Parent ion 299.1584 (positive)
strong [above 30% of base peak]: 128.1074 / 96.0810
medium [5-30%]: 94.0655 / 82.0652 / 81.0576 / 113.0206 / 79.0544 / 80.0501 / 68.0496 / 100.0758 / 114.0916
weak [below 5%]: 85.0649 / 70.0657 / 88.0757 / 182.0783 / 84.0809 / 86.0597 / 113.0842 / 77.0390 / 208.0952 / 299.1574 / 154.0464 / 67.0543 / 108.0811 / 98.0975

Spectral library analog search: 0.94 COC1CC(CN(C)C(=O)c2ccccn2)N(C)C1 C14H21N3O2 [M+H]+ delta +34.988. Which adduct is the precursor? [M+H]+. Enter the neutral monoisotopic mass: 298.1504. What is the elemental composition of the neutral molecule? C12H21F3N2O3. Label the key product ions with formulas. 128.1074 C7H14NO+, 113.0206 C3H4F3O+, 96.0810 C6H10N+, 94.0655 C6H8N+, 82.0652 C5H8N+, 81.0576 C5H7N+, 79.0544 C6H7+, 68.0496 C4H6N+. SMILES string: COC1CC(CN(C)C(=O)COCC(F)(F)F)N(C)C1. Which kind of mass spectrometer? Bruker timsTOF Pro 2. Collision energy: 40 eV. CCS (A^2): 159.9.
